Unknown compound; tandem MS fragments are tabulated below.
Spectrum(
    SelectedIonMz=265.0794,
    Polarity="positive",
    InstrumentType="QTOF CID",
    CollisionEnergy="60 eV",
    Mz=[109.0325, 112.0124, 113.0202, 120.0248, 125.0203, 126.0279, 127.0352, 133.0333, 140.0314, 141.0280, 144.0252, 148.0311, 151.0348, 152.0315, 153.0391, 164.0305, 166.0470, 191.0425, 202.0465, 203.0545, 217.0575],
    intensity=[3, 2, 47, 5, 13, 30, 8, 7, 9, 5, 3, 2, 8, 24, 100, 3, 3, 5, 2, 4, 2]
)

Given [M+H]+, one obtains M = 265.0794 - 1.0073 = 264.0721 Da.
Accurate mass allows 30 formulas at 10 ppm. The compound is C13H10F2N2O2 (+4.1 ppm, 9 rings plus double bonds).
Working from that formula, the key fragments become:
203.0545 C12H7F2N+, loss of CH4NO2
191.0425 C10H5F2N2+, loss of C3H6O2 (methyl acetate or propionic acid)
113.0202 C6H3F2+, loss of C7H8N2O2
Suggested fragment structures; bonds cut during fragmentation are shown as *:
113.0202 *c1ccc(F)cc1F
With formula C13H10F2N2O2, the structure that explains the spectrum is O=C(O)c1nn(-c2ccc(F)cc2F)c2c1CCC2.
